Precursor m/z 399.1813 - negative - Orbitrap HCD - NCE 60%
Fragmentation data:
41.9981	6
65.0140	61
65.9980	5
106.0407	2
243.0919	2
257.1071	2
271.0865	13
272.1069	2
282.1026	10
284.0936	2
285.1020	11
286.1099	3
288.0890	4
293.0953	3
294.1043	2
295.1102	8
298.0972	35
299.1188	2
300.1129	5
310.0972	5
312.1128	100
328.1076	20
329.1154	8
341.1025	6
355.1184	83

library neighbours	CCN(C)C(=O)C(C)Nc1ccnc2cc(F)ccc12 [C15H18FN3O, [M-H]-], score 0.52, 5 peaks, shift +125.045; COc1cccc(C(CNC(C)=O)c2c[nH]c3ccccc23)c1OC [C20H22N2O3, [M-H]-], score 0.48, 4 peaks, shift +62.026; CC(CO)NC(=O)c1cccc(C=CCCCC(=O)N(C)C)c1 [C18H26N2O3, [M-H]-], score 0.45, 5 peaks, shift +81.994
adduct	[M-H]-
neutral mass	400.1899
candidate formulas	C18H35Cl2FN2S (+0.9 ppm), C16H28N6O4S (-1.7 ppm), C24H24N4O2 (-3.4 ppm); 49 CHNOPSFCl formulas within 5 ppm
formula	C24H24N4O2
groups	alcohol, nitrile, benzene ring, pyrazole
smiles	Cc1[nH]nc2c1C(c1cc(CO)cc(-c3ccccc3)c1)(C(C)C)C(C#N)=C(N)O2
name	SHIN1
